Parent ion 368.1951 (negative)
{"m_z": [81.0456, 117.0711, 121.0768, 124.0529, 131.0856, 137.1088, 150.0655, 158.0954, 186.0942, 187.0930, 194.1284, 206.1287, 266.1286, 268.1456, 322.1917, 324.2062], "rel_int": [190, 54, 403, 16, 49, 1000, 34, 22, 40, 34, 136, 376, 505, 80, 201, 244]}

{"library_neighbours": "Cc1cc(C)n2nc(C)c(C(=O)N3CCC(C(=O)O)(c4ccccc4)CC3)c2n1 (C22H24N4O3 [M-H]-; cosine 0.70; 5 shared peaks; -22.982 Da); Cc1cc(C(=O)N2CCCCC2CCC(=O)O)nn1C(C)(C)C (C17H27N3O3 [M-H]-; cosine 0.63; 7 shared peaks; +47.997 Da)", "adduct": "[M-H]-", "formula": "C21H27N3O3", "fragments": "324.2062 C20H26N3O-; 266.1286 C16H16N3O-; 206.1287 C11H16N3O-; 137.1088 C8H13N2-; 121.0768 C7H9N2-", "smiles": "Cc1cc(C(=O)N2CCC(C(=O)O)(c3ccccc3)CC2)nn1C(C)(C)C", "name": "1-(1-tert-butyl-5-methyl-1H-pyrazole-3-carbonyl)-4-phenylpiperidine-4-carboxylic acid", "instrument": "Bruker timsTOF Pro 2", "collision_energy": "40 eV", "ccs": "216.0"}
